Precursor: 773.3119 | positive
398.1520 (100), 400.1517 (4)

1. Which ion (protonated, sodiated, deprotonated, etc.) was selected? [2M+Na]+
2. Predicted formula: C19H25N3O3S
3. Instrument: Bruker timsTOF Pro 2
4. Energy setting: 60 eV
5. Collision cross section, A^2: 271.9
